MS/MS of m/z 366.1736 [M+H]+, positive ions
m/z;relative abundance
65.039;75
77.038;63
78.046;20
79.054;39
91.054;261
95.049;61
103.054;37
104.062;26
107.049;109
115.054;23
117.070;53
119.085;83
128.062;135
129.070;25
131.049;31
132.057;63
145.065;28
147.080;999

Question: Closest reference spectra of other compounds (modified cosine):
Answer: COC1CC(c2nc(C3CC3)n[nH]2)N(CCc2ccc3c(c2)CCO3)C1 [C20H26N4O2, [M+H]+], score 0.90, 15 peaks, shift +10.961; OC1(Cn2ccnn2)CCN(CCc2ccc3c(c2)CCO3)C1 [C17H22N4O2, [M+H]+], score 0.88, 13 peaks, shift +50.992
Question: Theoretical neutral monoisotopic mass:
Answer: 365.1661
Question: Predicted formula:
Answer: C19H27NO4S
Question: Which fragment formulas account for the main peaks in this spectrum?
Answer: 147.080 C10H11O+, 128.062 C10H8+, 119.085 C9H11+, 107.049 C7H7O+, 91.054 C7H7+
Question: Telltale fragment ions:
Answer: 107.049 = hydroxybenzyl, 91.054 = benzyl/tropylium, 77.038 = phenyl
Question: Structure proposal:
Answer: CCOC1CC2(CCN(S(=O)(=O)CCc3ccc4c(c3)CCO4)C2)C1
Question: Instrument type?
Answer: Orbitrap ID-X, MSn scans merged into one pseudo-MS2
Question: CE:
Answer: stepped or merged NCE 15/20/40/60
